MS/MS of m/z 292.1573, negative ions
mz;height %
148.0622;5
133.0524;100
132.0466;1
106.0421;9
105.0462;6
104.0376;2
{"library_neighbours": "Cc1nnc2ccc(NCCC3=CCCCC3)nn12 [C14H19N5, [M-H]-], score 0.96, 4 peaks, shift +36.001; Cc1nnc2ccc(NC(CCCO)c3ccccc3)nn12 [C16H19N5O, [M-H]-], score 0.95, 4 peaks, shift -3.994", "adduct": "[M-H]-", "formula": "C17H19N5", "precursor_ion": "C17H18N5-", "groups": "benzene ring", "smiles": "Cc1nnc2ccc(NC3C(c4ccccc4)C3(C)C)nn12", "instrument": "Bruker timsTOF Pro 2", "collision_energy": "40 eV", "ccs": "174.0"}
